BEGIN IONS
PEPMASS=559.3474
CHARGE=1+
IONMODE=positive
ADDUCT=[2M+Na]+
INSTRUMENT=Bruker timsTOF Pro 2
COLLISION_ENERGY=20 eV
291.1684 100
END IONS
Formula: C14H24N2O3
